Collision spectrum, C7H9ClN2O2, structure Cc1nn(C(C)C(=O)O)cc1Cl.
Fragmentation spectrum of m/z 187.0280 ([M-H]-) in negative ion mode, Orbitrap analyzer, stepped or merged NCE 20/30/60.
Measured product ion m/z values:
strong | 187.0275 115.0065
medium | 143.0377 93.0341
weak | 102.0112
